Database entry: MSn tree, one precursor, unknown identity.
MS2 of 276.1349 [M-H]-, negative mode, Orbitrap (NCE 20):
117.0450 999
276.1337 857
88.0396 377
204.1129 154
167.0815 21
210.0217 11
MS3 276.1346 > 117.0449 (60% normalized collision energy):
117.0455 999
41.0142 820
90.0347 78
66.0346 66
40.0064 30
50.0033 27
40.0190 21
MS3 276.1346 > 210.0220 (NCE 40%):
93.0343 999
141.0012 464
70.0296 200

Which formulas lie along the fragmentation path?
C14H18N3O3- -(C7H13NO3)-> C7H5N2-
{"formula": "C14H19N3O3", "smiles": "CC(O)C(=O)NC(C)(CO)Cn1cnc2ccccc21"}
